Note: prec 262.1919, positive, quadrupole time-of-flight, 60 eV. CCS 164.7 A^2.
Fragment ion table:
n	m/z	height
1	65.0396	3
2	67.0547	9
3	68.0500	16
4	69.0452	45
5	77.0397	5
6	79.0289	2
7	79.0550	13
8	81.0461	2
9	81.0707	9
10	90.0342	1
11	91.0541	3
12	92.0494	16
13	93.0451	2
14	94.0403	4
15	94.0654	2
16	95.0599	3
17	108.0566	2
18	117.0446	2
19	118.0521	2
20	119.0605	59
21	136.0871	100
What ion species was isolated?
[M+H]+
Molecule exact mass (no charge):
261.1841
Proposed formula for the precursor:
C15H24N3O+
Assign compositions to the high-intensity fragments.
136.0871 C7H10N3+; 119.0605 C7H7N2+; 68.0500 C4H6N+
Which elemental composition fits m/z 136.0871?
C7H10N3+
Which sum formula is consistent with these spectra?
C15H23N3O
Proposed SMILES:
OCC1CCCCCC1Nc1ccnc(C2CC2)n1
